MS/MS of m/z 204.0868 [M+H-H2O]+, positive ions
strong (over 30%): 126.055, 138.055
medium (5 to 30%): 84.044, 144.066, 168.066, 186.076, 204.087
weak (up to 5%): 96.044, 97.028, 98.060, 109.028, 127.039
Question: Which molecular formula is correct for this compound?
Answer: C8H15NO6
Question: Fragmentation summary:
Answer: 186.076 C8H12NO4+, 168.066 C8H10NO3+, 144.066 C6H10NO3+, 138.055 C7H8NO2+, 126.055 C6H8NO2+
Question: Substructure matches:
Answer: amide; alcohol
Question: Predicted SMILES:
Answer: CC(=O)NC1C(O)OC(CO)C(O)C1O
Question: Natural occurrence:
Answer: Homo sapiens, Escherichia coli, Caenorhabditis elegans
Question: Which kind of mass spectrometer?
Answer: Orbitrap ID-X
Question: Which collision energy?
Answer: NCE 15
